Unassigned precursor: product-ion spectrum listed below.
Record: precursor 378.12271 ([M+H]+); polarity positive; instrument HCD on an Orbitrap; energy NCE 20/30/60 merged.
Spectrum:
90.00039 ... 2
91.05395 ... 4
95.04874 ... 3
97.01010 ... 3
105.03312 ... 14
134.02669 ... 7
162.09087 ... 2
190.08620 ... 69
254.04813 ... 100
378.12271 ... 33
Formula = C16H19N5O4S
Smiles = O=C(c1ccc(S(=O)(=O)N2CCOCC2)cc1)N1CC(n2nccn2)C1
